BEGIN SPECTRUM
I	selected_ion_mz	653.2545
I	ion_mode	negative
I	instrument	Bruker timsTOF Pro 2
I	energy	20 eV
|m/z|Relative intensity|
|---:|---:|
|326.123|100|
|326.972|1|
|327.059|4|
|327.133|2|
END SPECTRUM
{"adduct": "[2M-H]-", "neutral_mass": "327.1307", "formula": "C14H16F3N5O"}
